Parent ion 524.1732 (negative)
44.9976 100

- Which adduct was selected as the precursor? [M+HCOO]-
- What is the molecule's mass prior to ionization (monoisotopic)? 479.1758
- Candidate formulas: C28H30FNOS2 (-0.6 ppm), C22H30ClN5O3S (-1.7 ppm), C15H26F5N7O3S (+2.5 ppm), C15H29N9O5S2 (+3.5 ppm), C16H28F3N3O10 (+4.8 ppm); 126 CHNOPSFCl formulas within 5 ppm
- What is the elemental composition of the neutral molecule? C22H30ClN5O3S
- What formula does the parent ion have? C23H31ClN5O5S-
- Give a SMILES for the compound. CC(C)n1cnc(S(=O)(=O)N2CCC(C(=O)N3CCN(c4cccc(Cl)c4)CC3)CC2)c1
- What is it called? 1-(3-CHLOROPHENYL)-4-(1-{[1-(PROPAN-2-YL)-1H-IMIDAZOL-4-YL]SULFONYL}PIPERIDINE-4-CARBONYL)PIPERAZINE
- Instrument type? Orbitrap ID-X
- CE: 20% (normalized)
